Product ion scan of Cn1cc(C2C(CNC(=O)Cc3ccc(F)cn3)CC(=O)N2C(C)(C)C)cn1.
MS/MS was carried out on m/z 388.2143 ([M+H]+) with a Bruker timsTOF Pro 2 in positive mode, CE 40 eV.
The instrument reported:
95.0609|43, 96.0448|33, 110.0404|169, 121.0763|79, 133.0764|170, 135.0919|74, 138.0353|257, 149.0714|37, 150.1029|42, 155.0617|35, 160.0874|22, 161.0712|331, 166.0979|112, 167.0620|46, 178.0976|999, 222.1604|90
